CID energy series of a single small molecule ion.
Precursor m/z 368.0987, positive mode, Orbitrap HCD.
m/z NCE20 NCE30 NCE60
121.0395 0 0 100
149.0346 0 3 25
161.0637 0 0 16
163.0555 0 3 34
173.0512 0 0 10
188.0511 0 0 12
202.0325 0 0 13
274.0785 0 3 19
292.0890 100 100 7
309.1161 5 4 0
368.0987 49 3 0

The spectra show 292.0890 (C17H11FN3O+) as the strongest signal at low energy, with 121.0395 (C6H5N2O+) taking its place at high energy.
What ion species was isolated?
[M+H]+
Which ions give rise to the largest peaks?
292.0890 C17H11FN3O+, 274.0785 C17H9FN3+, 202.0325 C11H8NOS+, 188.0511 C11H7FNO+, 161.0637 C10H8FN+, 121.0395 C6H5N2O+
Candidate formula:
C18H14FN5OS
Compound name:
Atabecestat
Which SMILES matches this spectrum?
CC1(c2cc(NC(=O)c3ccc(C#N)cn3)ccc2F)C=CSC(N)=N1
